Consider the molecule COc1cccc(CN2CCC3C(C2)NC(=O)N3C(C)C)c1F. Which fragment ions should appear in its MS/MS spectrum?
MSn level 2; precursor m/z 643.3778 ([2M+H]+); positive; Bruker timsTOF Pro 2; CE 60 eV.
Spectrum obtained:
Peak m/z: 139.0557 280.1438
Relative intensity: 100 23
ion: [C8H8FO+] -
CCS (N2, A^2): 239.8
